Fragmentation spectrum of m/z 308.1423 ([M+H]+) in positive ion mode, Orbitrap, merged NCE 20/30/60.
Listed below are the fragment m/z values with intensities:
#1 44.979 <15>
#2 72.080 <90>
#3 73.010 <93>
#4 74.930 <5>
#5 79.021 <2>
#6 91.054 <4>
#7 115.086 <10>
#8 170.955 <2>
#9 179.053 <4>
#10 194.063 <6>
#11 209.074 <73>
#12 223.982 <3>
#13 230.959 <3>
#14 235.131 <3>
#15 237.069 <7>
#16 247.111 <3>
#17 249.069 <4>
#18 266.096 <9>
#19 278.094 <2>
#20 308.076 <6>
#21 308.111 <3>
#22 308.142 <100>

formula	C15H21N3O2S
smiles	c1cc(N2CN(CCC)CNC2=S)ccc1C(=O)OCC
